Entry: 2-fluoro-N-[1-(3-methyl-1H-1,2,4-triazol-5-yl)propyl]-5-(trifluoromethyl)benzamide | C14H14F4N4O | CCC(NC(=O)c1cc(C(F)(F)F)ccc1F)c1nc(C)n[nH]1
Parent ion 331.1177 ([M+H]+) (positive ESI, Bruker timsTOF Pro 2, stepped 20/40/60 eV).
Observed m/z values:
124.087=100[C6H10N3+]  331.118=23[C14H15F4N4O+]  96.056=15[C4H6N3+]  191.012=6[C8H3F4O+]  163.017=4[C7H3F4+]  208.039=3[C8H6F4NO+]  83.060=3.
